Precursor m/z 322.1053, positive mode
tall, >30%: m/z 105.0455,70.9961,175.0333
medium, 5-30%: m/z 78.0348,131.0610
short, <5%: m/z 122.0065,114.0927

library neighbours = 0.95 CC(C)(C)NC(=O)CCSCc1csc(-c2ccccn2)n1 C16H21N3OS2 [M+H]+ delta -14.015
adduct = [M+H]+
candidate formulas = C9H17Cl2N9 (-1.2 ppm), C15H19N3OS2 (+3.3 ppm), C13H21FNO3PS (+5.1 ppm), C17H20ClNOS (+8.1 ppm); 63 CHNOPSFCl formulas within 10 ppm
formula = C15H19N3OS2
groups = tertiary amine; thioether; pyridine; morpholine; thiazole
name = 4-[2-({[2-(pyridin-2-yl)-1,3-thiazol-4-yl]methyl}sulfanyl)ethyl]morpholine
smiles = c1ccc(-c2nc(CSCCN3CCOCC3)cs2)nc1
instrument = Bruker timsTOF Pro 2
collision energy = 60 eV
ccs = 167.0
